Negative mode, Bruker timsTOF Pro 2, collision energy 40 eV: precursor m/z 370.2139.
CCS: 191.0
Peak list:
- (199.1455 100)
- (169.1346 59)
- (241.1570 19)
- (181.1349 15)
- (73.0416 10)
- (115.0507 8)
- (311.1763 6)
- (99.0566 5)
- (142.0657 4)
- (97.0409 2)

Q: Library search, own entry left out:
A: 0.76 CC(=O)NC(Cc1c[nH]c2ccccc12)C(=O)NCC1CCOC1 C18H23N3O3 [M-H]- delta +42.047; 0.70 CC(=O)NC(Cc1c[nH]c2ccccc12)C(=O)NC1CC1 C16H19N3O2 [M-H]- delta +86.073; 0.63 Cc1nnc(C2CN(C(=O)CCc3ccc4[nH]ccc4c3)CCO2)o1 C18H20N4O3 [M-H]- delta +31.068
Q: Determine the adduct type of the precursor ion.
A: [M-H]-
Q: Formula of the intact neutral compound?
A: C21H29N3O3
Q: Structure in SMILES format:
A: CC(=O)NC(Cc1c[nH]c2ccccc12)C(=O)NC(C)CCC1CCCO1
